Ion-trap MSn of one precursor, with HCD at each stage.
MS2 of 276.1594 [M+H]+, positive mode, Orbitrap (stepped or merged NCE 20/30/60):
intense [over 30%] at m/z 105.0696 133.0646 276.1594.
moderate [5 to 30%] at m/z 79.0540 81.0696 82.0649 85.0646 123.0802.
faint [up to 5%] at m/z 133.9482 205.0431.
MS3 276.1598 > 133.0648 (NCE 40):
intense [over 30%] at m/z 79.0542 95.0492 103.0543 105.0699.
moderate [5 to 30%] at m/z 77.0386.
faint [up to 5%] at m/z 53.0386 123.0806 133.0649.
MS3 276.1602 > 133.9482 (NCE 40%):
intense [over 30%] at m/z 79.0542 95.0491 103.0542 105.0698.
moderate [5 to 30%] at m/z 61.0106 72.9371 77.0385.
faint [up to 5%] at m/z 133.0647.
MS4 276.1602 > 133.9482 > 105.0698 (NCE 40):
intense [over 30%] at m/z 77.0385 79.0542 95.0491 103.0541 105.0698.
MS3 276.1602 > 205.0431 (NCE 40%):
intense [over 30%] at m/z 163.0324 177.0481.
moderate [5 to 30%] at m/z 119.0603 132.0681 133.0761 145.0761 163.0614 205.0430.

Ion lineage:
C16H22NO3+ -(C7H13NO2)-> C9H9O+
Question: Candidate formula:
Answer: C16H21NO3
Question: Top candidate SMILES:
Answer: Cc1cccc(C(=O)N2CCC(CC(=O)O)CC2)c1C
